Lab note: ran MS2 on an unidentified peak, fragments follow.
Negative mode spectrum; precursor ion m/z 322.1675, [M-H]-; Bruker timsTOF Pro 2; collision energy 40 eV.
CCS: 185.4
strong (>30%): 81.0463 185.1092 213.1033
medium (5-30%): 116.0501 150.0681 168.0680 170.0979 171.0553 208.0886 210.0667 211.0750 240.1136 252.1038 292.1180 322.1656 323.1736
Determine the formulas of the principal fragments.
240.1136 C14H14N3O-; 213.1033 C13H13N2O-; 185.1092 C12H13N2-; 168.0680 C11H8N2-; 81.0463 C4H5N2-
Calculated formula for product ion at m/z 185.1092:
C12H13N2-
Precursor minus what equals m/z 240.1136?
C4H6N2
Formula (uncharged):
C18H21N5O
Structure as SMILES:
CCCc1c(NC(=O)c2ccnn2C)cnn1-c1cccc(C)c1
